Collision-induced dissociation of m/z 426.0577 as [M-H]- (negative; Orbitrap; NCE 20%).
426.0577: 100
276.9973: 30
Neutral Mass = 427.0660
Formula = C20H17N3O4S2
Smiles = CCOc1ccc(-c2nc(-c3ccc(NS(=O)(=O)c4cccs4)cc3)no2)cc1
